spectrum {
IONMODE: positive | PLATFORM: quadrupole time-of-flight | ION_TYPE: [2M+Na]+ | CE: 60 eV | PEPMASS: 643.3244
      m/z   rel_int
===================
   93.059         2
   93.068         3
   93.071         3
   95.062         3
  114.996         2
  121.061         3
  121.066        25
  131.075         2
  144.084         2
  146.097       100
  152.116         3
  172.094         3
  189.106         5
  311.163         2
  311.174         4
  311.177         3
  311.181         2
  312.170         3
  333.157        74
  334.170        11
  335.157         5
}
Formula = C19H22N2O2
Fragments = 333.157 C19H22N2NaO2+; 146.097 C10H12N+; 121.066 C8H9O+
Name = N-[(2-methoxyphenyl)methyl]-2-(1,2,3,4-tetrahydroisoquinolin-2-yl)acetamide
Smiles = COc1ccccc1CNC(=O)CN1CCc2ccccc2C1
